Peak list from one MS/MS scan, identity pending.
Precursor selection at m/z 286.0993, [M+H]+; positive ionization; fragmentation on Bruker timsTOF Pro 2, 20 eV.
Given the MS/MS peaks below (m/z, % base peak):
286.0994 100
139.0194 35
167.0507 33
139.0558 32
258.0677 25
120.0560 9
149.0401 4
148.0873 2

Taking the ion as [M+H]+, the neutral mass is 286.0993 - 1.0073 = 285.0920 Da.
Mass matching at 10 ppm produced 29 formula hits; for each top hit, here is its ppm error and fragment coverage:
C8H12FN9S -0.1 ppm, 100%
C17H16ClNO -0.1 ppm, 100%
C16H16NO2P +0.6 ppm, 100%
C15H12FN3O2 +2.3 ppm, 100%
C18H11N3O +6.4 ppm, 100%
Equal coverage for C15H12FN3O2 and C18H11N3O in the MS/MS; the formula we report is C15H12FN3O2 (+2.3 ppm, RDBE 11).
The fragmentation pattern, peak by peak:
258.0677 C13H9FN3O2+, loss of ethylene (C2H4)
139.0558 C8H8FO+, loss of C7H5N3O
120.0560 C6H6N3+, loss of C9H7FO2
Q: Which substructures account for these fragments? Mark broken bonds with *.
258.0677 *Oc1c(F)cccc1-c1nc(-c2ccccn2)no1
139.0558 *c1cccc(F)c1OCC
Verdict: CCOc1c(F)cccc1-c1nc(-c2ccccn2)no1 (formula C15H12FN3O2).
